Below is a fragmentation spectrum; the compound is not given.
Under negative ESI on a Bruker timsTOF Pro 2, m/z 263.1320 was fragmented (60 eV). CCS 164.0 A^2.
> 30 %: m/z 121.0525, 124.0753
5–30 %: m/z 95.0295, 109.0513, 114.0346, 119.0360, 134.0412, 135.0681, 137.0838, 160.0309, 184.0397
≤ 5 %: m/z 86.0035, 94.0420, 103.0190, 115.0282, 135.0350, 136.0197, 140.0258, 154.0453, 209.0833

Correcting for [M-H]-, the parent compound comes out at 263.1320 + 1.0073 = 264.1393 Da.
Of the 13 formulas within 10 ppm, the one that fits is C13H17FN4O (+2.4 ppm, RDBE 7).
Candidate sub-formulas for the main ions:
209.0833 C12H9N4-, loss of CH7FO
184.0397 C9H4N4O-, loss of C4H12F
137.0838 C6H9N4-, loss of C7H7FO
134.0412 C8H5FN-, loss of C5H11N3O
121.0525 C5H5N4-, loss of C8H11FO
114.0346 C8H4N-, loss of C5H12FN3O
109.0513 C4H5N4-, loss of C9H11FO
103.0190 C7H3O-, loss of C6H13FN4
95.0295 C6H4F-, loss of C7H12N4O
Substructure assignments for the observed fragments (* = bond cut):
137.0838 *CNc1nnc(C(C)C)[nH]1
103.0190 *c1ccc(OC)c(*)c1
95.0295 *c1ccc(F)cc1*
The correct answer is N-[(5-fluoro-2-methoxyphenyl)methyl]-5-(propan-2-yl)-4H-1,2,4-triazol-3-amine, C13H17FN4O, SMILES COc1ccc(F)cc1CNc1nnc(C(C)C)[nH]1.
